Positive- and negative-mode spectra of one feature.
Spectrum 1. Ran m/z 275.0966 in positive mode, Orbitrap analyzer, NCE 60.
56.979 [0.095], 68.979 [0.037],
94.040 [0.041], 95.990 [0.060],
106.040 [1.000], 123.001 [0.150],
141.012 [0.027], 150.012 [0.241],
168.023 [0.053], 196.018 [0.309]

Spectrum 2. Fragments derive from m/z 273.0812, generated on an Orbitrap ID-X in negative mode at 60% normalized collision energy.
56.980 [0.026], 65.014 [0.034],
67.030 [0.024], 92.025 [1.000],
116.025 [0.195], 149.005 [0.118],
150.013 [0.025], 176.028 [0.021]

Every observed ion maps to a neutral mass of 274.0893 from 275.0966 as [M+H]+; 274.0885 from 273.0812 as [M-H]-.
What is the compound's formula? C13H14N4OS
Interpreted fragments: from the [M-H]- precursor, 149.005 C6H3N3S-, 65.014 C3HN2-
Compound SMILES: c1nc[nH]c1-c1nc(C(=O)N(CC=C)C2CC2)cs1
